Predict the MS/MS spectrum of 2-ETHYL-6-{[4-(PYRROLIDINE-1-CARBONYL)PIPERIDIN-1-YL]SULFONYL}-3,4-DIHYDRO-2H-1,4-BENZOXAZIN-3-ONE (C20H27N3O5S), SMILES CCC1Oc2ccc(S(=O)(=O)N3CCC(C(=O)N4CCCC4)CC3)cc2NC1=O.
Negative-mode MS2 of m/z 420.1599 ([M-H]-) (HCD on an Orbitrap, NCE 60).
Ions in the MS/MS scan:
{65.9984, 5%} {79.9569, 10%} {107.0371, 20%} {117.0215, 30%} {123.0320, 33%} {133.0164, 34%} {138.0191, 6%} {147.0686, 13%} {148.0524, 6%} {163.0633, 91%} {170.9990, 34%} {175.0633, 100%} {178.0502, 10%} {180.9833, 26%} {181.9912, 42%} {191.0580, 11%} {211.0303, 31%} {352.1334, 18%} {362.1195, 10%} {392.1655, 27%}
